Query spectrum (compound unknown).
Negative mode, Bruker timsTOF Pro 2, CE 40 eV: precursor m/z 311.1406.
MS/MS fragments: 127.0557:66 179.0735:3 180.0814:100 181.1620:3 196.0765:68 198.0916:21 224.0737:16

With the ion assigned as [M-H]-, the free molecule has mass 311.1406 + 1.0073 = 312.1479.
Elemental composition C18H20N2O3 (+1.6 ppm, RDBE 10), picked from 36 formulas within 10 ppm.
Assigned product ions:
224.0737 C14H10NO2-, loss of morpholine (C4H9NO)
198.0916 C13H12NO-, loss of C5H7NO2
196.0765 C13H10NO-, loss of C5H9NO2
180.0814 C13H10N-, loss of C5H9NO3
127.0557 C10H7-, loss of C8H12N2O3
Cleaved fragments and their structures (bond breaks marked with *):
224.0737 *C(=O)C(C)NC(=O)c1cccc2ccccc12
198.0916 *C(C)NC(=O)c1cccc2ccccc12
196.0765 *C(C)NC(=O)c1cccc2ccccc12
127.0557 *c1cccc2ccccc12
Everything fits CC(NC(=O)c1cccc2ccccc12)C(=O)N1CCOCC1, a C18H20N2O3 molecule.
